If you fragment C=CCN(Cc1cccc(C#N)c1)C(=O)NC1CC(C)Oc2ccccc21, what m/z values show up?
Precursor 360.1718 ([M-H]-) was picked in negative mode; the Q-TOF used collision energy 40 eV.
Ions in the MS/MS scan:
# high, > 30 %
102.035 [C7H4N-] 171.092 [C11H11N2-] 258.096
# mid, 5–30 %
118.027 193.159
Ion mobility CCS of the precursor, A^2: 208.7
